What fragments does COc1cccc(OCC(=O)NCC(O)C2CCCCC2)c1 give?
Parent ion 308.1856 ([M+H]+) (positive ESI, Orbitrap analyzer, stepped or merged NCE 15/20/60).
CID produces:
42.034 (9), 67.054 (47), 81.070 (5), 95.049 (5), 109.064 (15), 109.101 (22), 125.059 (29), 126.128 (9), 137.060 (24), 138.128 (5), 165.055 (26), 182.081 (44), 194.081 (27), 290.175 (100), 308.185 (19)
